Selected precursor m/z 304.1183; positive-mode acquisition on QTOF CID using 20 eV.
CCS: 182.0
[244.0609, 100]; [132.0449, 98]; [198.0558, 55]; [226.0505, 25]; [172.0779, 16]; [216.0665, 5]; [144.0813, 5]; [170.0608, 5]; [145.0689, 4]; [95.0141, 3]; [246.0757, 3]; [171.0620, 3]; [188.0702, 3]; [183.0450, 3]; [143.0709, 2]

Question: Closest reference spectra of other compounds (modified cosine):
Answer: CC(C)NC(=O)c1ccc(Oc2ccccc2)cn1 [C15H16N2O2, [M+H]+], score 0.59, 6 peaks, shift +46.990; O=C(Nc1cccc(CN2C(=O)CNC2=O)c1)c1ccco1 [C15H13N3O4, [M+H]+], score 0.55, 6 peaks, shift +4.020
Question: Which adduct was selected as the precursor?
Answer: [M+H]+
Question: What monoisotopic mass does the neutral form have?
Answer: 303.1107
Question: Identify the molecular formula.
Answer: C16H17NO5
Question: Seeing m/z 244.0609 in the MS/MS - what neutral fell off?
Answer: C3H8O
Question: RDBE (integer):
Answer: 9
Question: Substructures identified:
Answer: carboxylic acid; amide; benzene ring; furan
Question: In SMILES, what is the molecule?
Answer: CC(C)OCc1cccc(NC(=O)c2cc(C(=O)O)co2)c1
